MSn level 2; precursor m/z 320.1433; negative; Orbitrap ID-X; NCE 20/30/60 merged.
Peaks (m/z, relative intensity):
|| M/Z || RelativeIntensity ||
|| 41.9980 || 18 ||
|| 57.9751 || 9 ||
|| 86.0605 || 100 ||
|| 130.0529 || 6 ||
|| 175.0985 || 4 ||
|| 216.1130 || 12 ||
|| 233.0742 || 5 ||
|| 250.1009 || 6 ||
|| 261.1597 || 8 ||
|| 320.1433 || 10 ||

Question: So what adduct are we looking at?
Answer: [M-H]-
Question: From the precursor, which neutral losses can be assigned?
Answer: C4H9NO (morpholine) to 233.0742
Question: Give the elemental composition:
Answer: C16H23N3O2S
Question: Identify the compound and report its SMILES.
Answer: CCCC(=O)NC(=S)Nc1ccc(CN2CCOCC2)cc1
Question: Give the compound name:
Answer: N-{[4-(morpholin-4-ylmethyl)phenyl]carbamothioyl}butanamide
